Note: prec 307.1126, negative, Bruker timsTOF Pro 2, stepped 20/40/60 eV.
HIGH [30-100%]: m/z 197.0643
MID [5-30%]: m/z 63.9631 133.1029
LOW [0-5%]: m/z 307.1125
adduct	[M-H]-
candidate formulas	C15H20N2O3S (+1.3 ppm), C14H25ClO3S (-4.6 ppm), C10H20F4N2O2S (+5.6 ppm), C7H16F4N6O3 (-6.9 ppm); 42 CHNOPSFCl formulas within 10 ppm
formula	C15H20N2O3S
precursor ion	C15H19N2O3S-
fragments	197.0643 C10H13O2S-, 133.1029 C10H13-, 63.9631 O2S-
rdbe	7
smiles	Cc1cc(C)c(C)c(S(=O)(=O)Nc2c(C)noc2C)c1C
